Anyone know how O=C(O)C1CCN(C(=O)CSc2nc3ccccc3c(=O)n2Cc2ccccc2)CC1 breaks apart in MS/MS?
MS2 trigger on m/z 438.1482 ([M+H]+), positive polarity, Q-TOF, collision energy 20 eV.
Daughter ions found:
moz: [91.0544, 309.0695, 311.0678, 438.1484]
intensity: [6, 100, 7, 9]
annotation: ["C7H7+", "C17H13N2O2S+", null, "C23H24N3O4S+"]
CCS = 203.5
